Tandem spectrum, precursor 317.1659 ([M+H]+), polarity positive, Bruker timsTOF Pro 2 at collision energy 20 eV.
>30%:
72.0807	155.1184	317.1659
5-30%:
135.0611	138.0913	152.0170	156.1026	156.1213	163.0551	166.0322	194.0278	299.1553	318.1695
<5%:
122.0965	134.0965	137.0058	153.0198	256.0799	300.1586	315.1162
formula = C18H21FN2O2
smiles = O=C(CC=Cc1cccc(F)c1)NCC1CC(=O)N(C2CC2)C1
